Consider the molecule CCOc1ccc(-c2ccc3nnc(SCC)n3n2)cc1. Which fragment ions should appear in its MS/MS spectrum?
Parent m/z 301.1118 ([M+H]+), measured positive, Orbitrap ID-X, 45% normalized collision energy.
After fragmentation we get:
• 123.0238 | 26
• 159.0801 | 13
• 171.0551 | 40
• 185.0582 | 50
• 186.0661 | 55
• 196.0505 | 14
• 199.0865 | 84
• 205.0431 | 17
• 211.0616 | 40
• 212.0693 | 60
• 213.0772 | 92
• 214.0974 | 73
• 215.1055 | 29
• 240.1006 | 61
• 241.1086 | 42
• 243.0334 | 22
• 245.0494 | 58
• 272.0731 | 13
• 273.0809 | 100
• 301.1123 | 91
